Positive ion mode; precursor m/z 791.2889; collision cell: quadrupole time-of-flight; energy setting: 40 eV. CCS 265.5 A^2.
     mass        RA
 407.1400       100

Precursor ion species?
[2M+Na]+
Molecular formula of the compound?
C18H22F2N2O5
